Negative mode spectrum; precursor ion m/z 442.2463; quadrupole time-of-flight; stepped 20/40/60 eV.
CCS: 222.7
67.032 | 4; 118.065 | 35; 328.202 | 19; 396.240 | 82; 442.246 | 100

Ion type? [M+HCOO]-. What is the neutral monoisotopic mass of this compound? 397.2478. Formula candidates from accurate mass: C14H33ClFN9O (+0.1 ppm), C22H31N5O2 (+0.8 ppm), C17H29F2N9 (-8.3 ppm), C27H31N3 (-9.3 ppm); 35 CHNOPSFCl formulas within 10 ppm. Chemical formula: C22H31N5O2. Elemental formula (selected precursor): C23H32N5O4-. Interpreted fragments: 396.240 C22H30N5O2-; 328.202 C19H26N3O2-; 118.065 C8H8N-. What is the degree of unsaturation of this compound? 10. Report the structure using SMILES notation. O=C(NCc1ccc(Cn2cccn2)cc1)NC1CCN(CC2CCOC2)CC1. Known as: 1-{1-[(oxolan-3-yl)methyl]piperidin-4-yl}-3-({4-[(1H-pyrazol-1-yl)methyl]phenyl}methyl)urea.
